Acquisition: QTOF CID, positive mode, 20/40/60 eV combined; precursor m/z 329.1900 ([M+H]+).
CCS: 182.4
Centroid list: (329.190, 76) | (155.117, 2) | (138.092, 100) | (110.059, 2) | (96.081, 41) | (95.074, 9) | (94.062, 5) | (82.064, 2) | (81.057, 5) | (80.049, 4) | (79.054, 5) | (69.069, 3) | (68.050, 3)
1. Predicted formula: C16H28N2O3S
2. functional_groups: sulfonamide
3. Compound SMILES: Cc1noc(C)c1CC(C)NS(=O)(=O)CCC1CCCCC1
4. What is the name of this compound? 2-cyclohexyl-N-[1-(3,5-dimethyl-1,2-oxazol-4-yl)propan-2-yl]ethane-1-sulfonamide
